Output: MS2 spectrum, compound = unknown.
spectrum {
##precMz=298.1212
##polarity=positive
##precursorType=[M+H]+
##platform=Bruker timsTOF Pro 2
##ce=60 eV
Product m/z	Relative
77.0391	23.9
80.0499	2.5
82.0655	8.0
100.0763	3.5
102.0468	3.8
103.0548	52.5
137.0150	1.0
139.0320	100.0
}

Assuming [M+H]+, what neutral mass results? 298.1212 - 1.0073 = 297.1139 Da.
Elemental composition C15H20ClNO3 (+2.5 ppm, RDBE 6), picked from 32 formulas within 10 ppm.
Explained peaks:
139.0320 C8H8Cl+, loss of C7H13NO3
103.0548 C8H7+, loss of C7H14ClNO3
102.0468 C8H6+, loss of C7H15ClNO3
100.0763 C5H10NO+, loss of C10H11ClO2
82.0655 C5H8N+, loss of C10H13ClO3
77.0391 C6H5+, loss of C9H16ClNO3; phenyl
Fragments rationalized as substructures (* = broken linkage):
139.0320 *Cc1cccc(C)c1Cl
103.0548 *Cc1cccc(C)c1*
102.0468 *Cc1cccc(C)c1*
Note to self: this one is COC1CC(CO)N(C(=O)Cc2cccc(C)c2Cl)C1, C15H20ClNO3.
